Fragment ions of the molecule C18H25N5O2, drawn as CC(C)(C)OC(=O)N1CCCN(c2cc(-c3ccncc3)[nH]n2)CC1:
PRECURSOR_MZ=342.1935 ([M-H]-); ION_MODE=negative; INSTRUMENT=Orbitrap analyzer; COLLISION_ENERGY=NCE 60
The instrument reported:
41.998:286
158.059:247
159.067:339
171.067:105
184.075:88
185.083:133
242.141:1000
